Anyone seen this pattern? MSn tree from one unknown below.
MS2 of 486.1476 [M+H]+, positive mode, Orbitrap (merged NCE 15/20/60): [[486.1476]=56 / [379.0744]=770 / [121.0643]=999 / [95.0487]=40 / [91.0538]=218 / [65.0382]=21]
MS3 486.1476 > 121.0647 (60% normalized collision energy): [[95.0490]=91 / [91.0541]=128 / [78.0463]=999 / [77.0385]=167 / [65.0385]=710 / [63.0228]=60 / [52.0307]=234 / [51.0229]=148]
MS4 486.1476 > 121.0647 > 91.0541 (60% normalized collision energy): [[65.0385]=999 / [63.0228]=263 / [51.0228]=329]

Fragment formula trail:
C27H24N3O4S+ -(C19H15N3O3S)-> C8H9O+ -(CH2O)-> C7H7+
{"formula": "C27H23N3O4S", "smiles": "O=c1c2oc3ccccc3c2nc(SCC(=O)NCc2ccccc2)n1Cc1cccc(OC)c1"}
